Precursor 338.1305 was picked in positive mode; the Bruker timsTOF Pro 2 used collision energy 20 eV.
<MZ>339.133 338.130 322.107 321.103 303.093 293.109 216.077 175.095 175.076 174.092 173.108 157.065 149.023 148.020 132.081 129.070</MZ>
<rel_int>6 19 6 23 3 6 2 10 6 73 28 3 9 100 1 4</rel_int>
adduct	[M+H]+
neutral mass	337.1227
precursor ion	C19H17FN3O2+
fragments	321.103 C19H14FN2O2+, 293.109 C18H14FN2O+, 157.065 C11H9O+, 148.020 C8H3FNO+, 129.070 C10H9+
neutral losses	H3N (ammonia) to 321.103, CH3NO (formamide (or NH3 + CO)) to 293.109
formula	C19H16FN3O2
rdbe	13
groups	amide; lactam; nitrile; benzene ring; aryl fluoride
smiles	N#Cc1cc(C(=O)NC2CCC(=O)NC2c2ccccc2)ccc1F
